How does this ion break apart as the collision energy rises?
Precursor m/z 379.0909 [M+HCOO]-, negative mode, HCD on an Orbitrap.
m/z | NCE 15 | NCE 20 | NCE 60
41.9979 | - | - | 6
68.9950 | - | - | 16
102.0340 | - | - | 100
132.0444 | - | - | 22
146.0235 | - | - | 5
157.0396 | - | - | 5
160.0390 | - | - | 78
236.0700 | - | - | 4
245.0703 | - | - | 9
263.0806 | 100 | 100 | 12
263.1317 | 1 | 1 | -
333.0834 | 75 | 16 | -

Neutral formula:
C17H13F3N2O2
In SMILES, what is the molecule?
C(#N)c1cccc(C(=O)NCC(O)(c2ccccc2)C(F)(F)F)c1
